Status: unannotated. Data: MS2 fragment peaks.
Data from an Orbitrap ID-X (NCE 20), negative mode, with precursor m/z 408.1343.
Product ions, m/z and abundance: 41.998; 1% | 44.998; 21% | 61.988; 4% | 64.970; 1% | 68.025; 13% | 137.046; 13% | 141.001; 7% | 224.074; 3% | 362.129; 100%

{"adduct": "[M+HCOO]-", "neutral_mass": "363.1365", "precursor_ion": "C17H22N5O5S-", "neutral_losses": "CH2O2 (formic acid from the adduct) to 362.129", "formula": "C16H21N5O3S", "smiles": "O=C(NCCn1cncn1)c1ccccc1S(=O)(=O)N1CCCCC1"}
